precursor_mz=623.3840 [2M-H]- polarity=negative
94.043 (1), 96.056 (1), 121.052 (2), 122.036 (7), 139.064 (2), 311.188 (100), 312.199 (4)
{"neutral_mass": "312.1950", "formula": "C18H24N4O", "precursor_ion": "C36H47N8O2-", "fragments": "311.188 C18H23N4O-; 122.036 C5H4N3O-", "smiles": "CC(C)c1ccc2c(c1)C(NC(=O)CCc1nnc[nH]1)CCC2", "name": "N-[(1R)-7-(propan-2-yl)-1,2,3,4-tetrahydronaphthalen-1-yl]-3-(4H-1,2,4-triazol-3-yl)propanamide", "instrument": "Bruker timsTOF Pro 2", "collision_energy": "stepped 20/40/60 eV", "ccs": "251.0"}
